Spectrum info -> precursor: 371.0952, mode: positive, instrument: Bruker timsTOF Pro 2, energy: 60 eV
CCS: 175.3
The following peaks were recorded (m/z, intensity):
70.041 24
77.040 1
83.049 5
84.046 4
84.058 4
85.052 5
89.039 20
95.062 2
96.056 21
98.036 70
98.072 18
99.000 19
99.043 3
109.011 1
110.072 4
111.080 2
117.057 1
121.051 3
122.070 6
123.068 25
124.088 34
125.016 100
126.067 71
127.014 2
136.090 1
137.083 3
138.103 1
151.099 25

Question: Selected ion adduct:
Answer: [M+H]+
Question: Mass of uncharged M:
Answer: 370.0866
Question: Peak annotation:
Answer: 126.067 C5H8N3O+; 125.016 C7H6Cl+; 124.088 C6H10N3+; 98.036 C3H4N3O+; 70.041 C2H4N3+
Question: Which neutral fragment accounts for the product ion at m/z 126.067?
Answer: C10H12ClNO2S
Question: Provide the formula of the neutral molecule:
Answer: C15H19ClN4O3S
Question: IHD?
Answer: 8
Question: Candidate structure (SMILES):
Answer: CCn1cnnc1C1CN(S(=O)(=O)c2c(C)cccc2Cl)CCO1
Question: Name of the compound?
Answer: 4-(2-chloro-6-methylbenzenesulfonyl)-2-(4-ethyl-4H-1,2,4-triazol-3-yl)morpholine
